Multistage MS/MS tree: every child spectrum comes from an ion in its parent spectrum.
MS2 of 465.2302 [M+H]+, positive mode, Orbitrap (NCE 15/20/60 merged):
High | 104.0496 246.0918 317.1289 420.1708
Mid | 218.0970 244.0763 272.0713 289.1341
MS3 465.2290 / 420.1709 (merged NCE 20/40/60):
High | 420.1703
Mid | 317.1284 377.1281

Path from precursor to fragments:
C29H29N4O2+, minus C2H7N gives C27H22N3O2+
FORMULA	C29H28N4O2
SMILES	c1cc(N=C(c2ccccc2)c2c(O)[nH]c3cc(C#CC(=O)NCC)ccc23)ccc1CN(C)C
